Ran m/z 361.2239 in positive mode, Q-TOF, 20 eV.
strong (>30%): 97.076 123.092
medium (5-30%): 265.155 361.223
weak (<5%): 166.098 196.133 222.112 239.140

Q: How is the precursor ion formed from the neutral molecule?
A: [M+H]+
Q: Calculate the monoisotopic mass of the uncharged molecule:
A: 360.2161
Q: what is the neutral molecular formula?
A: C19H28N4O3
Q: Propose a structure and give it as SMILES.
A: c1(CCCNC(=O)NC(C)c2cnn(C)c2C)ccc(OC)c(OC)c1
